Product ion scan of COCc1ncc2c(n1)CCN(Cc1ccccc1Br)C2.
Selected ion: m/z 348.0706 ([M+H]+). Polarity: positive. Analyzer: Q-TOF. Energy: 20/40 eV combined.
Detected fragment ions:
|| MZ || intensity ||
|| 90.047 || 3 ||
|| 92.050 || 2 ||
|| 119.061 || 19 ||
|| 151.087 || 49 ||
|| 168.965 || 100 ||
|| 178.098 || 8 ||
|| 348.071 || 55 ||
Collision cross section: 175.9
